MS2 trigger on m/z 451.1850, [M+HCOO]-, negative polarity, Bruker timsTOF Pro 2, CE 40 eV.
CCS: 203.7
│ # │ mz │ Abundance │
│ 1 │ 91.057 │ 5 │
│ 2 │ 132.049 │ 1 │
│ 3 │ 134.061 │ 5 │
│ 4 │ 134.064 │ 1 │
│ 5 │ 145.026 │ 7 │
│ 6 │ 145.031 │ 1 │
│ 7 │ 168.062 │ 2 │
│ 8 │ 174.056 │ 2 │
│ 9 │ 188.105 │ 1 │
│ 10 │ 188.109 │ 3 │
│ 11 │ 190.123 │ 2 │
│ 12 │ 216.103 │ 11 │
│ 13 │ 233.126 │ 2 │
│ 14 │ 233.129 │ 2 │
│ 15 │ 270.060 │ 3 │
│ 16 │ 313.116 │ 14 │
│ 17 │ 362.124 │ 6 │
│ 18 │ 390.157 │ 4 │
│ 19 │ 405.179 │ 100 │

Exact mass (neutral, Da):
406.1868
Give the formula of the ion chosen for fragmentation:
C23H26F3N2O4-
Identify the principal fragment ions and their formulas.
405.179 C22H24F3N2O2-, 313.116 C18H15F2N2O-, 216.103 C13H14NO2-, 145.026 C7H4F3-, 134.061 C8H8NO-
Fragment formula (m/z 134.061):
C8H8NO-
Which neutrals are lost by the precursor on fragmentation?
CH2O2 (formic acid from the adduct) to 405.179
Q: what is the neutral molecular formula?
C22H25F3N2O2
Sum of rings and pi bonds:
10
functional_groups:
amide; benzene ring; trifluoromethyl
Proposed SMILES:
Cc1ccccc1C(=O)NC(C(=O)NC(C)c1cccc(C(F)(F)F)c1)C(C)C
